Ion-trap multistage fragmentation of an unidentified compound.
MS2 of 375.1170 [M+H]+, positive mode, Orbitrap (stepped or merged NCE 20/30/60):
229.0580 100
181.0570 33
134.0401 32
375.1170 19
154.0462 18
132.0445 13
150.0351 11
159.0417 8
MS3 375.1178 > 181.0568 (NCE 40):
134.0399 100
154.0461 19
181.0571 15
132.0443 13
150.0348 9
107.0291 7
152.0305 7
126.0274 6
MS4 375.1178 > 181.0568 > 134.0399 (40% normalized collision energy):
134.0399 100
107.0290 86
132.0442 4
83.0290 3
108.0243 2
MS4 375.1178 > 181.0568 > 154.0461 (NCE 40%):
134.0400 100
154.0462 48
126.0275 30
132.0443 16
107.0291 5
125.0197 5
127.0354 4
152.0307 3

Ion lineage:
C17H14F3N6O+ -(C8H7FN4O)-> C9H7F2N2+ -(CH2FN)-> C8H5FN+
C17H14F3N6O+ -(C8H7FN4O)-> C9H7F2N2+ -(CHN)-> C8H6F2N+
Which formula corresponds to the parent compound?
C17H13F3N6O
Based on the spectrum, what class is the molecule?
Organoheterocyclic compounds > Azoles > Tetrazoles
Canonical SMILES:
O=C(Cn1nnc(-c2ccccc2)n1)NN=Cc1ccccc1C(F)(F)F
What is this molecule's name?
2-(5-phenyl-2H-tetraazol-2-yl)-N'-[2-(trifluoromethyl)benzylidene]acetohydrazide
